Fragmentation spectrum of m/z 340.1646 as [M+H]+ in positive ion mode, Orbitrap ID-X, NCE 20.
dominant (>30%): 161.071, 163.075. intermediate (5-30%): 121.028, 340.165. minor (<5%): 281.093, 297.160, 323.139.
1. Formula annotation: C19H21N3O3
2. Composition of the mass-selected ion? C19H22N3O3+
3. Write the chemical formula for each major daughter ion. 163.075 C10H11O2+, 161.071 C9H9N2O+, 121.028 C7H5O2+
4. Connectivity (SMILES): CC(C)Oc1ccc(C(=O)NCc2cc(-c3ccco3)n(C)n2)cc1
